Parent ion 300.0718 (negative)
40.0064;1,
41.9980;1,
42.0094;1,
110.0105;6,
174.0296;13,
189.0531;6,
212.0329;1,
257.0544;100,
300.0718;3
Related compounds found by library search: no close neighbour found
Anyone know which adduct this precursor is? [M-H]-
Formulas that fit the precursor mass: C11H10F3N5O2 (+1.4 ppm), C12H15NO8 (-2.3 ppm), C8H11F4N5O3 (-2.4 ppm), C10H21Cl2N3OS (+2.8 ppm), C10H15ClF3N3O2 (-4.7 ppm); 20 CHNOPSFCl formulas within 5 ppm
Formula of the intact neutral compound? C11H10F3N5O2
Which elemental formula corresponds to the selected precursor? C11H9F3N5O2-
Can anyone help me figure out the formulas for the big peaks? 189.0531 C9H8F3O-, 110.0105 C2N5O-
Proposed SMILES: COC(C(=O)Nc1nn[nH]n1)c1ccccc1C(F)(F)F
Instrument: Orbitrap ID-X
CE: NCE 30
